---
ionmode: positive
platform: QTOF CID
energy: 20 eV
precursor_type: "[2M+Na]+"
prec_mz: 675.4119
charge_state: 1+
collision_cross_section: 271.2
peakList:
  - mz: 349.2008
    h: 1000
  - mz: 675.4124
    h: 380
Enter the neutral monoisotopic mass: 326.2107. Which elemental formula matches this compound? C19H26N4O. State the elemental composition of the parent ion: C38H52N8NaO2+. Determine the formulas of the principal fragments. 349.2008 C19H26N4NaO+.
